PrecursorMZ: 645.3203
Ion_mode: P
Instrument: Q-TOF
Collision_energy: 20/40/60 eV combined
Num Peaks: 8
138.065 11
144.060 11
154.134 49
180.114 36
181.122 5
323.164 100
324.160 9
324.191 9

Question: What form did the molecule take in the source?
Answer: [2M+H]+
Question: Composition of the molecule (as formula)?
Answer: C14H22N6OS
Question: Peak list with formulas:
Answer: 323.164 C14H23N6OS+, 180.114 C9H14N3O+, 154.134 C8H16N3+, 144.060 C5H10N3S+, 138.065 C6H8N3O+
Question: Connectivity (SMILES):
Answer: Cc1nn(C(C)C)c(C)c1NC(=O)Nc1nnc(C(C)C)s1
Question: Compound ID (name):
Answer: 1-[3,5-dimethyl-1-(propan-2-yl)-1H-pyrazol-4-yl]-3-[5-(propan-2-yl)-1,3,4-thiadiazol-2-yl]urea
